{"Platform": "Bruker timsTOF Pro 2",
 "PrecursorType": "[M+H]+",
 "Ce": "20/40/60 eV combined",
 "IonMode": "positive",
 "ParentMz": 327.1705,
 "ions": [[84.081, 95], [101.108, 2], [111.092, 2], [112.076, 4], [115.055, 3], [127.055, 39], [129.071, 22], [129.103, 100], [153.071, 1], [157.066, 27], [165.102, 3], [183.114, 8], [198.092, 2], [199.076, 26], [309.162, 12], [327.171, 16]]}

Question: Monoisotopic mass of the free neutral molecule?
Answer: 326.1630
Question: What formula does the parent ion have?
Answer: C19H23N2O3+
Question: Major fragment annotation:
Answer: 129.103 C6H13N2O+; 127.055 C10H7+; 84.081 C5H10N+
Question: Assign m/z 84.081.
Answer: C5H10N+
Question: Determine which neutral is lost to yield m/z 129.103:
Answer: C13H10O2
Question: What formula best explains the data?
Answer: C19H22N2O3
Question: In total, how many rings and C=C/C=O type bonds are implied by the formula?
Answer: 10
Question: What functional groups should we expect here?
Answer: amide; lactam; benzene ring
Question: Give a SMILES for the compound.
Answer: O=C(CCOc1ccc2ccccc2c1)NC1CCCCNC1=O
Question: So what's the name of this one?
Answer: 3-(naphthalen-2-yloxy)-N-(2-oxoazepan-3-yl)propanamide
